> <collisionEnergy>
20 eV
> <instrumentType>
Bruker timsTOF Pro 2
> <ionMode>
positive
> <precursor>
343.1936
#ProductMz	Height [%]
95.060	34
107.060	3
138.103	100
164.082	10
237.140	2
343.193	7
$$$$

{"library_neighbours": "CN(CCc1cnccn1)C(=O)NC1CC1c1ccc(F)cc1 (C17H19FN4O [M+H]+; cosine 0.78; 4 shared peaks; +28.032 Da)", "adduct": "[M+H]+", "formula": "C19H23FN4O", "fragments": "164.082 C8H10N3O+; 138.103 C7H12N3+; 95.060 C5H7N2+", "groups": "urea, benzene ring, aryl fluoride", "smiles": "CN(CCc1cnccn1)C(=O)NC1CCC(c2cccc(F)c2)C1"}
